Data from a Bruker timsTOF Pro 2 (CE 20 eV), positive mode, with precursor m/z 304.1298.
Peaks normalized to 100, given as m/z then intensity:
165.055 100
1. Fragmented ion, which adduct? [M+H]+
2. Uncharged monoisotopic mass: 303.1219
3. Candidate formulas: C15H17N3O4 (+2.0 ppm), C13H14FN7O (-6.1 ppm), C14H20F2NO2P (+8.4 ppm), C12H21N3O4S (-9.1 ppm); 37 CHNOPSFCl formulas within 10 ppm
4. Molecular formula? C15H17N3O4
5. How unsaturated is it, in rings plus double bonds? 9
6. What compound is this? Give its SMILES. COc1cccc(C(=O)NCc2nc(C3CC3)no2)c1OC
